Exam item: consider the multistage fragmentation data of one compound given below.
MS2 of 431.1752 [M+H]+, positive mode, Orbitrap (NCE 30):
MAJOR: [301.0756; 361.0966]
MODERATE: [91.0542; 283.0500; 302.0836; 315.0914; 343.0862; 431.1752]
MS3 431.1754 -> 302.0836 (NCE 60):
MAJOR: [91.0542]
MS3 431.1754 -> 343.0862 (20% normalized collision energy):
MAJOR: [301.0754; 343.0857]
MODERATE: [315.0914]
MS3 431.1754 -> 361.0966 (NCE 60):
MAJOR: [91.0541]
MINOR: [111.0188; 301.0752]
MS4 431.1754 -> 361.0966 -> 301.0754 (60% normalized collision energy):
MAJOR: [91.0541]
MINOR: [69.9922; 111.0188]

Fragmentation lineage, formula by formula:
C21H27N4O4S+ -(C5H12O)-> C16H15N4O3S+
C21H27N4O4S+ -(C5H10)-> C16H17N4O4S+ -(C2H4O2)-> C14H13N4O2S+
1. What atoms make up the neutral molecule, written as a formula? C21H26N4O4S
2. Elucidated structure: C(c1ccccc1)n1c(=O)c2c(nc(SCC(=O)OCCCCC)n2C)n(C)c1=O
